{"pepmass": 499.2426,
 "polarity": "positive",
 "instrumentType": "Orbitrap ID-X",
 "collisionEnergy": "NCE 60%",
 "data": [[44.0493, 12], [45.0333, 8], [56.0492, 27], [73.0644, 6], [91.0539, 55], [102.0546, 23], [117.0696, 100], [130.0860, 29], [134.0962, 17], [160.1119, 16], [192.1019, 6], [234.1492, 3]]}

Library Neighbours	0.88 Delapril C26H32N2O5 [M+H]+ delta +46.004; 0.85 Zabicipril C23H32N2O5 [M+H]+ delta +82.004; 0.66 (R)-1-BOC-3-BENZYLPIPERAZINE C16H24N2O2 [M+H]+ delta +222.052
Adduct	[M+H]+
Candidate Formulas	C16H36F2N4O11 (+0.9 ppm), C17H35ClF4N6O4 (+1.8 ppm), C27H34N2O7 (-2.6 ppm), C23H38N4O4S2 (+3.8 ppm); 120 CHNOPSFCl formulas within 5 ppm
Formula	C27H34N2O7
Fragments	160.1119 C11H14N+; 134.0962 C9H12N+; 130.0860 C6H12NO2+; 117.0696 C9H9+; 102.0546 C4H8NO2+; 91.0539 C7H7+; 56.0492 C3H6N+; 44.0493 C2H6N+
Smiles	CCOC(=O)C(CCc1ccccc1)NC(C)C(=O)N1Cc2cc(OC)c(OC)cc2CC1C(=O)O
Name	Moexipril
